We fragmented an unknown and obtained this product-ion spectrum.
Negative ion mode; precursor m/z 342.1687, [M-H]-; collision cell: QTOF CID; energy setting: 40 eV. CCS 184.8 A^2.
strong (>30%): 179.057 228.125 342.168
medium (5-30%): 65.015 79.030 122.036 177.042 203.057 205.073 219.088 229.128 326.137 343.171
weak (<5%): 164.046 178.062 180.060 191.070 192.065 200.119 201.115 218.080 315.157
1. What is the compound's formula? C16H21N7O2
2. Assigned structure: CC(C)c1nnc2n1CC(Nc1c(C#N)c(=O)n(C)c(=O)n1C)CC2
